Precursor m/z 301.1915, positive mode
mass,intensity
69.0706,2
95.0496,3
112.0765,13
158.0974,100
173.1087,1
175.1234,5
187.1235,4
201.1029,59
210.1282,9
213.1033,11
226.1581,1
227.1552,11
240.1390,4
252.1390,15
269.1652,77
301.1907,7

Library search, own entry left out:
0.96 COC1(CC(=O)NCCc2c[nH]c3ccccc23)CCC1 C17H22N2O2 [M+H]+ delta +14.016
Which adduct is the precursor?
[M+H]+
Enter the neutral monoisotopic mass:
300.1838
Formula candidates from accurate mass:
C10H26ClFN6O (+0.5 ppm), C18H24N2O2 (+1.5 ppm), C17H29ClO2 (-4.6 ppm), C12H26F2N2O4 (-6.1 ppm); 17 CHNOPSFCl formulas within 10 ppm
Formula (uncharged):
C18H24N2O2
What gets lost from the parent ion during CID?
CH4O (methanol) to 269.1652
Functional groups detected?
amide, methoxy, benzene ring, indole
Structural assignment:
COC1(CC(=O)NCCc2c[nH]c3c(C)cccc23)CCC1
Instrument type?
Bruker timsTOF Pro 2
Which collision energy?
20 eV
Collision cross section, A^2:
170.8
